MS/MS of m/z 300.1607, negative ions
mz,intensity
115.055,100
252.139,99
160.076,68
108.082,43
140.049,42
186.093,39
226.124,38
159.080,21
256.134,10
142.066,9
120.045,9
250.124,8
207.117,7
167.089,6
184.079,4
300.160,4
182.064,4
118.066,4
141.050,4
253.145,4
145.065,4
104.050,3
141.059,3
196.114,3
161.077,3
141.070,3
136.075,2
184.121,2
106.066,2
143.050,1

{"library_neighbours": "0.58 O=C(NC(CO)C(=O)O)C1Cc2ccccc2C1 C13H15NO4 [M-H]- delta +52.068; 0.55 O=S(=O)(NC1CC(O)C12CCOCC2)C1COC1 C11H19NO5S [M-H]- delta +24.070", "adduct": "[M-H]-", "neutral_mass": "301.1678", "formula": "C18H23NO3", "fragments": "252.139 C17H18NO-; 160.076 C10H10NO-; 115.055 C9H7-", "groups": "amide, alcohol, benzene ring", "smiles": "C12(CCOCC1)C(O)CC2NC(=O)C1Cc2ccccc2C1", "instrument": "Bruker timsTOF Pro 2", "collision_energy": "40 eV", "ccs": "175.2"}
